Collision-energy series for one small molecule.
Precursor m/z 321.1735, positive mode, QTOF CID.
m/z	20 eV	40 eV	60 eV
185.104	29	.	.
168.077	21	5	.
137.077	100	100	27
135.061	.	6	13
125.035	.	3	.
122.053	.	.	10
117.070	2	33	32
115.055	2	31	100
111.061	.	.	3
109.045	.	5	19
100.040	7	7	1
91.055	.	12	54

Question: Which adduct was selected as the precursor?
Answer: [M+H]+
Question: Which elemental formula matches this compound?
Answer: C16H21FN4O2
Question: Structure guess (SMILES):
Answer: Cc1ccc(C(C)NC(=O)CCc2nc(N(C)C)no2)cc1F
Question: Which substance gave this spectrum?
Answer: 3-[3-(dimethylamino)-1,2,4-oxadiazol-5-yl]-N-[(1R)-1-(3-fluoro-4-methylphenyl)ethyl]propanamide
